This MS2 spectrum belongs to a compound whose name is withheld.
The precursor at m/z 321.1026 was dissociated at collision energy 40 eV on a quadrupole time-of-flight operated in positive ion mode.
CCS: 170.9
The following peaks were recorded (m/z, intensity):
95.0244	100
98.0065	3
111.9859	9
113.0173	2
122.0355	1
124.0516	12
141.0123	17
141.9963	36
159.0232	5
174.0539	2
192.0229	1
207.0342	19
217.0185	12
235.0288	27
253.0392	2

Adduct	[M+H]+
Formula	C14H16N4O3S
Smiles	O=C(O)c1csc(CNC(=O)c2ccnn2C2CCCC2)n1
